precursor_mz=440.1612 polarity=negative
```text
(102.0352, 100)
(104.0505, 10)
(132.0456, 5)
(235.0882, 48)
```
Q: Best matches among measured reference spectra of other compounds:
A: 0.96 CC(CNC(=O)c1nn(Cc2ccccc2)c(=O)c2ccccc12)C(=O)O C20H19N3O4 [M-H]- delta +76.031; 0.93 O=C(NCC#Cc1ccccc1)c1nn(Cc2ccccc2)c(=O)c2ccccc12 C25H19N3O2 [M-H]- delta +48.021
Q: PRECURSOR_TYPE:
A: [M-H]-
Q: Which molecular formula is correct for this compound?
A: C26H23N3O4
Q: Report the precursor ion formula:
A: C26H22N3O4-
Q: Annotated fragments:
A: 235.0882 C15H11N2O-; 132.0456 C8H6NO-
Q: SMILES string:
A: Cc1ccc(C(CNC(=O)c2nn(Cc3ccccc3)c(=O)c3ccccc23)C(=O)O)cc1
Q: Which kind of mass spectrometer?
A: Bruker timsTOF Pro 2
Q: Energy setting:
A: 40 eV
Q: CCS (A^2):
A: 208.4
